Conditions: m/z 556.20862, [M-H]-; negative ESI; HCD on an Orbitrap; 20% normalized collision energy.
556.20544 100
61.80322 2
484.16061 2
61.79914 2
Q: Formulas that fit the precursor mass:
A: C27H35F4N3OS2 (+0.2 ppm), C26H32ClN7O5 (+1.0 ppm), C26H34F3N3O5S (-2.2 ppm), C25H33ClN9O2P (-4.4 ppm); 230 CHNOPSFCl formulas within 5 ppm
Q: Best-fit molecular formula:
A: C26H32ClN7O5
Q: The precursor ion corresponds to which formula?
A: C26H31ClN7O5-
Q: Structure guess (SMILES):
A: CNC(=O)COc1cc2cc(Nc3nc(N4CCC(C(=O)N(C)C)CC4)ncc3Cl)cc(OC)c2n(C)c1=O
